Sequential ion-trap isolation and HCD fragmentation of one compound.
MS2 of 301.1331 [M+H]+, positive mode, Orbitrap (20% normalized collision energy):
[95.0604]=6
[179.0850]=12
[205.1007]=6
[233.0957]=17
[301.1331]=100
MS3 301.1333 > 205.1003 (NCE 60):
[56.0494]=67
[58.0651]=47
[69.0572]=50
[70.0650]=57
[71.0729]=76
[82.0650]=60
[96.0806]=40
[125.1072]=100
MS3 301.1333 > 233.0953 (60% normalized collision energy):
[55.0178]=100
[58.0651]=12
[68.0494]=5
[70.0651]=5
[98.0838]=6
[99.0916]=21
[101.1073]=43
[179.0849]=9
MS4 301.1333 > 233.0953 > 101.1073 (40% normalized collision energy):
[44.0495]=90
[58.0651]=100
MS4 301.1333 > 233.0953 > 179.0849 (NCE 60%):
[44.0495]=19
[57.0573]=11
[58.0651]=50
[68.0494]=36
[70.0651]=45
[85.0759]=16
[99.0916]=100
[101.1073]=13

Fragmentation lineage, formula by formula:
C12H21N4O3S+ -(C4H4N2O)-> C8H17N2O2S+
C12H21N4O3S+ -(C3H4N2)-> C9H17N2O3S+ -(C4H4O3S)-> C5H13N2+
C12H21N4O3S+ -(C3H4N2)-> C9H17N2O3S+ -(C3H2O)-> C6H15N2O2S+
1. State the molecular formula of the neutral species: C12H20N4O3S
2. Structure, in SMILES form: CC(C(=O)N1CCCN(S(C)(=O)=O)CC1)n1cccn1
